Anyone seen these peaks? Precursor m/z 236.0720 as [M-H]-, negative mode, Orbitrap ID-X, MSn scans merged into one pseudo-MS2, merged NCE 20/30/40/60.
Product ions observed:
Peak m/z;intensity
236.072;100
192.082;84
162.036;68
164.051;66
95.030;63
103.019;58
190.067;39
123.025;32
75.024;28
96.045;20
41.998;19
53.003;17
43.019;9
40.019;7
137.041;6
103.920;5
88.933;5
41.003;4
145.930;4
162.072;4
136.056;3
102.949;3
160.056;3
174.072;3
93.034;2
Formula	C12H12FNO3
Fragments	192.082 C11H11FNO-; 164.051 C9H7FNO-; 162.036 C9H5FNO-; 103.019 C7H3O-; 95.030 C6H4F-
Diagnostic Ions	41.998 = cyanate
Rdbe	7
Smiles	C1CC(C(=O)O)N(C(=O)c2ccc(F)cc2)C1
Name	1-(4-fluorobenzoyl)pyrrolidine-2-carboxylic acid
